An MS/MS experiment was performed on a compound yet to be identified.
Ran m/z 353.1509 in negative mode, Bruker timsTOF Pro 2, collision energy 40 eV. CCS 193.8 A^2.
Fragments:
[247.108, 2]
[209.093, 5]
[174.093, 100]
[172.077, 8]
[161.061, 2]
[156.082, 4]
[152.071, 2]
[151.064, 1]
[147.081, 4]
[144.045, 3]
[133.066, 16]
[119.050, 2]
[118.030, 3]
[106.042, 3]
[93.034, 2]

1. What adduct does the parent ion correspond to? [M-H]-
2. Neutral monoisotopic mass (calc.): 354.1580
3. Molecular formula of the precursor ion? C20H21N2O4-
4. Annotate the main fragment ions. 209.093 C10H13N2O3-; 174.093 C11H12NO-; 172.077 C11H10NO-; 147.081 C10H11O-; 133.066 C9H9O-
5. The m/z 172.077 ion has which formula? C11H10NO-
6. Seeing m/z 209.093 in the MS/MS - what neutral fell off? C10H8O
7. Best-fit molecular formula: C20H22N2O4
8. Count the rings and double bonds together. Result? 11
9. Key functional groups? ester; amide; methoxy; benzene ring; furan
10. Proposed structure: COC(=O)c1c(C)[nH]c(C(=O)N(C)C(C)c2cc3ccccc3o2)c1C
